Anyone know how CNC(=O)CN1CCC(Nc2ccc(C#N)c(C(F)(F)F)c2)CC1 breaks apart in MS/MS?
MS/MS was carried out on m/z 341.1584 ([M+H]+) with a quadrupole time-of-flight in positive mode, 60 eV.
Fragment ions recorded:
211.0488 (int. 30) C10H6F3N2+
199.0482 (int. 9) C9H6F3N2+
191.0415 (int. 11) C10H5F2N2+
184.0375 (int. 4) C9H5F3N+
170.0215 (int. 4) C8H3F3N+
169.0755 (int. 3) C11H9N2+
155.0604 (int. 3) C10H7N2+
142.0527 (int. 15) C9H6N2+
124.0767 (int. 6) C7H10NO+
101.0709 (int. 5) C4H9N2O+
96.0811 (int. 100) C6H10N+
94.0659 (int. 2)
84.0810 (int. 24) C5H10N+
81.0575 (int. 7)
80.0491 (int. 4) C5H6N+
79.0549 (int. 3)
69.0702 (int. 3) C5H9+
68.0501 (int. 4) C4H6N+
67.0545 (int. 3) C5H7+
